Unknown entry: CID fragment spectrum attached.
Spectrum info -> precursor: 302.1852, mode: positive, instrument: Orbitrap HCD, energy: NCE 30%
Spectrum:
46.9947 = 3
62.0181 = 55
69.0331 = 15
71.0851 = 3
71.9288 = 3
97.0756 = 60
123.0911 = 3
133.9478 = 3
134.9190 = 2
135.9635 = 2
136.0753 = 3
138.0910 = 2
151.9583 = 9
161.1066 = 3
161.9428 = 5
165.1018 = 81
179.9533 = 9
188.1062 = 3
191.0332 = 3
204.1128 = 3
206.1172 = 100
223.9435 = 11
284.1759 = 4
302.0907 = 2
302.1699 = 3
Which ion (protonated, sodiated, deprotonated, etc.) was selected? [M+H]+. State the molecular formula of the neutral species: C17H23N3O2. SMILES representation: CCOc1ccc(NC(=O)CC(C)n2nc(C)cc2C)cc1.
